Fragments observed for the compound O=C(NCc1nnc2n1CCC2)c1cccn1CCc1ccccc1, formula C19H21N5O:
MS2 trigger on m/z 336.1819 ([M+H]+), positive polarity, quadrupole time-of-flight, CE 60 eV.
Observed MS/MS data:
big peaks: 103.0548 / 105.0703
mid-size peaks: 77.0392 / 79.0548 / 80.0501 / 110.0720 / 122.0717 / 128.0625 / 131.0496 / 152.0625 / 153.0701 / 154.0664 / 155.0730 / 168.0811 / 170.0965 / 180.0812
